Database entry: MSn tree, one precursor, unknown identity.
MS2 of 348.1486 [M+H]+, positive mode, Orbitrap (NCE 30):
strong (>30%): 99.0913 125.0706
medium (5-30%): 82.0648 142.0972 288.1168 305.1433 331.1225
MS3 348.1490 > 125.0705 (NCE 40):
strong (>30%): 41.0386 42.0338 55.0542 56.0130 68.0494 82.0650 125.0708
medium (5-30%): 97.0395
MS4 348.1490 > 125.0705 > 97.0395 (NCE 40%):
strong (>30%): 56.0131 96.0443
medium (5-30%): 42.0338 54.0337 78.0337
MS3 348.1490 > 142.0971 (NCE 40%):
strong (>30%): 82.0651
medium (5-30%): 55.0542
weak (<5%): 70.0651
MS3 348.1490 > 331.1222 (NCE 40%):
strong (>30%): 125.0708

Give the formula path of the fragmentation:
C16H22N5O2S+ -(C10H13N3OS)-> C6H9N2O+ -(C2H4)-> C4H5N2O+
C16H22N5O2S+ -(C10H10N2OS)-> C6H12N3O+
C16H22N5O2S+ -(H3N)-> C16H19N4O2S+
Formula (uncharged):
C16H21N5O2S
Structure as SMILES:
N#Cc1c(NC(=O)CN2CCC(NC(N)=O)C2)sc2c1CCCC2
